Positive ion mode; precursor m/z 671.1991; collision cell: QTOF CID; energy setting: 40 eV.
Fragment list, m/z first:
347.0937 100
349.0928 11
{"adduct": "[2M+Na]+", "neutral_mass": "324.1045", "formula": "C17H16N4OS"}
